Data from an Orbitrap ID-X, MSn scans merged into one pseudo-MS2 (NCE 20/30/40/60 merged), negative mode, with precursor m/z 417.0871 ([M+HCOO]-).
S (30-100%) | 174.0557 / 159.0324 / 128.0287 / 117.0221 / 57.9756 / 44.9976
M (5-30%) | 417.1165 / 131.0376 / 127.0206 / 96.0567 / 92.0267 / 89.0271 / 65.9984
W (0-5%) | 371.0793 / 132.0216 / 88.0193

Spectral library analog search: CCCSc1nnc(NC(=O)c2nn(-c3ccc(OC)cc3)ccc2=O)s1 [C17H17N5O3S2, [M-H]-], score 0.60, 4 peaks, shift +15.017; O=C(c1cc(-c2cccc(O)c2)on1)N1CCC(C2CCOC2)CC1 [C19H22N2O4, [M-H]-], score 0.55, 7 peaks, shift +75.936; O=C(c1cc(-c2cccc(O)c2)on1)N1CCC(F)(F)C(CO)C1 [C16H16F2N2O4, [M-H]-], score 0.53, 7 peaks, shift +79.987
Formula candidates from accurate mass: C9H17F5N4O4S (-0.5 ppm), C10H22ClN6O3PS (-3.0 ppm), C9H21Cl2F3N6S (+3.1 ppm), C19H17ClN2O4 (+3.3 ppm), C14H23ClFO6P (-4.3 ppm); 76 CHNOPSFCl formulas within 5 ppm
Formula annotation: C19H17ClN2O4
Q: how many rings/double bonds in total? 12
Identify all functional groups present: amide; methoxy; benzene ring; aryl chloride
What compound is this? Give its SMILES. COc1cccc(-c2cc(CNC(=O)c3cc(Cl)ccc3OC)no2)c1
